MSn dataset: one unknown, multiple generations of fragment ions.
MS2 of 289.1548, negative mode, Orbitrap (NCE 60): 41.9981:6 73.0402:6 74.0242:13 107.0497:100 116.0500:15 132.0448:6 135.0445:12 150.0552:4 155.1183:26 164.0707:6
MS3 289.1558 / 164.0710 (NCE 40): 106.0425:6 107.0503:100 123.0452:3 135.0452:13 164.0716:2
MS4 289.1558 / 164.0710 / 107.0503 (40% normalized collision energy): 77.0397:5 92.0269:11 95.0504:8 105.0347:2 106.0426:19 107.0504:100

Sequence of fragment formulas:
C16H21N2O3-, minus C7H11NO gives C9H10NO2-, minus C2H3NO gives C7H7O-
Q: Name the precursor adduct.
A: [M-H]-
Q: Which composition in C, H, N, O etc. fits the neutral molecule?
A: C16H22N2O3
Q: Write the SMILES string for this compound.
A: Cc1ccc(O)c(C(=O)NCC(=O)NC2CCCCC2)c1
